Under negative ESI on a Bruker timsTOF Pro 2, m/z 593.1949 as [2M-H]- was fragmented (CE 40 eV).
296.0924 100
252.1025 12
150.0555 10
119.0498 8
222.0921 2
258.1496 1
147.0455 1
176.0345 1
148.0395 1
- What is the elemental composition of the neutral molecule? C17H15NO4
- Fragment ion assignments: 296.0924 C17H14NO4-; 252.1025 C16H14NO2-; 150.0555 C8H8NO2-; 119.0498 C8H7O-
- What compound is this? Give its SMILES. c1cccc2c1OCC2C(=O)NCc1cccc(C(=O)O)c1
- Can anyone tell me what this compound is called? 3-{[(2,3-dihydro-1-benzofuran-3-yl)formamido]methyl}benzoic acid
